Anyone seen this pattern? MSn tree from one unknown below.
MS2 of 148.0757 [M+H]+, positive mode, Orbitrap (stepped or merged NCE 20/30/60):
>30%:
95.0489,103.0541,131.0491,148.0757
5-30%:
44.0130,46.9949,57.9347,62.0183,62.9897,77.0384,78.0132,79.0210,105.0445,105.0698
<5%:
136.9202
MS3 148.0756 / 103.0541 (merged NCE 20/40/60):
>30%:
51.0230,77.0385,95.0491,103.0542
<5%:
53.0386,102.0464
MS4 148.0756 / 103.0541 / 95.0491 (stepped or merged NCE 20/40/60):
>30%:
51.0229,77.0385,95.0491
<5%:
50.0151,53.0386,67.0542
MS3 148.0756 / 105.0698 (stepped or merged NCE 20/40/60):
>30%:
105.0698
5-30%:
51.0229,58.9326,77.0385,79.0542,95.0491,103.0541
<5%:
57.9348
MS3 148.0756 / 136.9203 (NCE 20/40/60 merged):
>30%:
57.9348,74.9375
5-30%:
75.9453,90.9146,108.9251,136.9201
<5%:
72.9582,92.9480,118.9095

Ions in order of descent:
C9H10NO+, minus CH3NO gives C8H7+
C9H10NO+, minus CHNO gives C8H9+
- Elemental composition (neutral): C9H9NO
- Predicted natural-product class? Shikimates and Phenylpropanoids > Phenylpropanoids (C6-C3)
- Best-matching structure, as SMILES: NC(=O)C=Cc1ccccc1
- Name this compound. Cinnamamide
- Which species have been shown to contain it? Penstemon whippleanus
